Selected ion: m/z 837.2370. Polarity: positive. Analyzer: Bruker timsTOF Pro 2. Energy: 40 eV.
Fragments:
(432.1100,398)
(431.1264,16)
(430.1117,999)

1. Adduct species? [2M+Na]+
2. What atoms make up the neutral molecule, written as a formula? C17H21ClF3N3O3
3. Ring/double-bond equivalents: 7
